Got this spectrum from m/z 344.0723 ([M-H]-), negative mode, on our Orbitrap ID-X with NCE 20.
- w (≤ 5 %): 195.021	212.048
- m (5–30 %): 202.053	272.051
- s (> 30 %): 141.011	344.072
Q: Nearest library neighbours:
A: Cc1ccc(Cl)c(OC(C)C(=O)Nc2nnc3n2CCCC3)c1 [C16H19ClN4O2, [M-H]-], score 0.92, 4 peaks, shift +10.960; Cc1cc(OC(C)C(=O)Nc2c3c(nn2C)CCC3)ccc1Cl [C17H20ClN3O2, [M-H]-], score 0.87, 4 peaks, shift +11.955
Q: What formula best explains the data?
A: C15H20ClNO4S
Q: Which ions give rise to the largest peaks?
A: 272.051 C12H15ClNO2S-; 202.053 C8H12NO3S-; 195.021 C10H8ClO2-; 141.011 C7H6ClO-
Q: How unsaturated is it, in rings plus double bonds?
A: 6
Q: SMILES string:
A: Cc1ccc(Cl)c(OC(C)C(=O)NC2CCS(=O)(=O)CC2)c1
